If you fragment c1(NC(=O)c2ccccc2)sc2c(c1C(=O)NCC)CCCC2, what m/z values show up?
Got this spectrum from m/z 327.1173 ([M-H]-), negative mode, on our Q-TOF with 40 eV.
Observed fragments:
strong (>30%): 148.077 150.002 151.046 178.033 256.080
medium (5-30%): 77.039 121.030 150.038 176.041 228.050 238.070 281.075 307.090 309.106 327.117
weak (<5%): 144.045 229.069 249.071 279.060 280.067
CCS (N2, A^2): 179.9
